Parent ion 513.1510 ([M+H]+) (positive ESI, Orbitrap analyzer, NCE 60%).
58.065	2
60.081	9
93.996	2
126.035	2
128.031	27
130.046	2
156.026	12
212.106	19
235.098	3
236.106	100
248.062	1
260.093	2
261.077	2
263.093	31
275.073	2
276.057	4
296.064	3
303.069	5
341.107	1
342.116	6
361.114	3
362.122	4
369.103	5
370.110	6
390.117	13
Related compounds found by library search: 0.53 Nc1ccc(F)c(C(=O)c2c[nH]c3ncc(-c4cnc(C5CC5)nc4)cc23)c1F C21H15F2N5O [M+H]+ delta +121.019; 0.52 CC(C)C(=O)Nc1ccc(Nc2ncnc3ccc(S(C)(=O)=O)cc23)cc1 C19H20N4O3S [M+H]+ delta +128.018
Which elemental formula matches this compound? C24H22F2N6O3S
Which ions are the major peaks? 390.117 C21H14F2N5O+, 370.110 C21H13FN5O+, 263.093 C15H11N4O+, 156.026 C7H4F2NO+, 128.031 C6H4F2N+, 60.081 C3H10N+
Which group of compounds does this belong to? Organic oxygen compounds > Organooxygen compounds > Carbonyl compounds
Canonical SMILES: CCN(C)S(=O)(=O)Nc1ccc(F)c(C(=O)c2c[nH]c3ncc(-c4cnc(C5CC5)nc4)cc23)c1F
